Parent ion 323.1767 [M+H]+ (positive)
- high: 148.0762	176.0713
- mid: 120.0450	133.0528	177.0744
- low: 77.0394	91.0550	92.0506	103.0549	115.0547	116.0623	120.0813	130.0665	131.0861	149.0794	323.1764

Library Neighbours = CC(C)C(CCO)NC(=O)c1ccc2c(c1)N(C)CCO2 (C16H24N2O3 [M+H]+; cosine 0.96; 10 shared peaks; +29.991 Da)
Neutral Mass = 322.1681
Formula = C20H22N2O2
Fragments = 176.0713 C10H10NO2+; 148.0762 C9H10NO+; 133.0528 C8H7NO+; 131.0861 C10H11+; 120.0450 C7H6NO+
Smiles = Cc1ccccc1C1CC1NC(=O)c1ccc2c(c1)N(C)CCO2
Instrument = Bruker timsTOF Pro 2
Collision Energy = stepped 20/40/60 eV
Ccs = 185.3
